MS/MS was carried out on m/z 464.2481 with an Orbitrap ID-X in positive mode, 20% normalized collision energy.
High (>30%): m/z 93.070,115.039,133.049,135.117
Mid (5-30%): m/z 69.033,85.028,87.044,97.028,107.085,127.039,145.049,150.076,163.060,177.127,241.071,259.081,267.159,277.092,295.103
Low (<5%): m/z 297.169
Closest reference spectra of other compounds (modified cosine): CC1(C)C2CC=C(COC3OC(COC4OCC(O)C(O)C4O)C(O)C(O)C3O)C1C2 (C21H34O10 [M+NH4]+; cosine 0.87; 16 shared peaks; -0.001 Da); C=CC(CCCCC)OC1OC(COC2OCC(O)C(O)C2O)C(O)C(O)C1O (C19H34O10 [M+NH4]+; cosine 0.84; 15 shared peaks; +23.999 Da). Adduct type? [M+NH4]+. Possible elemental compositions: C19H40Cl2N2O3S (+1.4 ppm), C16H28F2N10OS (+1.4 ppm), C21H34O10 (-2.1 ppm); 79 CHNOPSFCl formulas within 5 ppm. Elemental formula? C21H34O10. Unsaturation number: 5. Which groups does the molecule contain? alcohol; glycoside. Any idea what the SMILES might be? CC1(C)C2CC=C(COC3OC(COC4OCC(O)(CO)C4O)C(O)C(O)C3O)C1C2.
